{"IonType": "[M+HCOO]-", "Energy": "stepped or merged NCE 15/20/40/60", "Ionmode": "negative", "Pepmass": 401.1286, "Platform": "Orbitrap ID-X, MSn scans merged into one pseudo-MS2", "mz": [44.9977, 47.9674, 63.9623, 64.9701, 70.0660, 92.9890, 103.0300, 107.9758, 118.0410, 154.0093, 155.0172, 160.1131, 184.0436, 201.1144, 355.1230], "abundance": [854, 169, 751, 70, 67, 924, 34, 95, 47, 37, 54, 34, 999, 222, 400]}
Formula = C18H20N4O2S
Smiles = n1cc(N2CCC(N(C)S(=O)(=O)Cc3ccccc3)C2)ccc1C#N
